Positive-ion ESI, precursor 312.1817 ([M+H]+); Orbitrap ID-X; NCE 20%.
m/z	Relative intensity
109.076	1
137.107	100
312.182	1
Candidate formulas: C17H21N5O (-0.6 ppm), C17H29NS2 (+0.9 ppm), C9H23ClFN9 (-1.5 ppm), C12H21F4N5 (+3.6 ppm), C14H27F2NO2S (+4.4 ppm); 10 CHNOPSFCl formulas within 5 ppm
Which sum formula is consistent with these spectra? C17H21N5O
Give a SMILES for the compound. C(c1cc(C)nn1CCC)N(C)C(=O)c1cn2ccccc2n1
